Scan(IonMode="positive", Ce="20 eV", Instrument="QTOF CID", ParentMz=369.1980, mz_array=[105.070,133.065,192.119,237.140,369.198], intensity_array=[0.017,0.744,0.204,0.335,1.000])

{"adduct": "[M+H]+", "neutral_mass": "368.1900", "candidate_formulas": "C22H25FN2O2 (+1.9 ppm), C19H29ClF4 (+3.6 ppm), C20H24F4N2 (+8.6 ppm), C12H29FN8S2 (-9.1 ppm); 54 CHNOPSFCl formulas within 10 ppm", "formula": "C22H25FN2O2", "smiles": "c1cc(CC2CCCN2CC(=O)NC2CCOc3ccccc32)ccc1F"}
